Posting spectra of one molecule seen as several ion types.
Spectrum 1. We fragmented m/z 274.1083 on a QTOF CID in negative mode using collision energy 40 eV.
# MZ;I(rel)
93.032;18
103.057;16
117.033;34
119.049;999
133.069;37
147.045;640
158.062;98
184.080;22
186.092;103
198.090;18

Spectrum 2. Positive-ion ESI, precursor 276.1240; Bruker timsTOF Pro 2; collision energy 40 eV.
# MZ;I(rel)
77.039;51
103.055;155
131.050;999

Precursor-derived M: 275.1156 from 274.1083 as [M-H]-, 275.1167 from 276.1240 as [M+H]+.
Question: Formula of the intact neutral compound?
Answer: C15H17NO4
Question: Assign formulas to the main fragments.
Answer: from the [M+H]+ precursor, 131.050 C9H7O+, 103.055 C8H7+, 77.039 C6H5+
Question: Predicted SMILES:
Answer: O=C(O)CC1CN(Cc2coc3ccccc23)CCO1
